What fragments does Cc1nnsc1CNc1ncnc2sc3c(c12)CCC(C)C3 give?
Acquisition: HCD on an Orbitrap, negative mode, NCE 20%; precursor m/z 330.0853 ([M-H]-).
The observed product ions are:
70.9955	59
218.0749	7	C11H12N3S-
268.0908	9
296.0971	2
302.0784	21
330.0846	100	C15H16N5S2-
